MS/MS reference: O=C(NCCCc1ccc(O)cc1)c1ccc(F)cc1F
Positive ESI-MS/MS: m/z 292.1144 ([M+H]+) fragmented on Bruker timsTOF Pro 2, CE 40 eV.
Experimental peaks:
strong (>30%): 141.0154 [C7H3F2O+]
medium (5-30%): 107.0496 [C7H7O+] 113.0200 [C6H3F2+]
CCS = 158.0
